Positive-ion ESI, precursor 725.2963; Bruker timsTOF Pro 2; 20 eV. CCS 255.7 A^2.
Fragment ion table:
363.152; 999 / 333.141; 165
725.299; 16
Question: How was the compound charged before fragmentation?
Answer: [2M+H]+
Question: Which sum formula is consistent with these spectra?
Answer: C19H20F2N2O3
Question: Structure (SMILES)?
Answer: O=C(NCCc1ccccc1F)NCCc1cc(F)cc2c1OCOC2
